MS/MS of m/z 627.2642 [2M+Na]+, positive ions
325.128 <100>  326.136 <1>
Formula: C15H18N4O3
Fragments: 325.128 C15H18N4NaO3+
Instrument: Bruker timsTOF Pro 2
Collision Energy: 20 eV
Ccs: 243.0
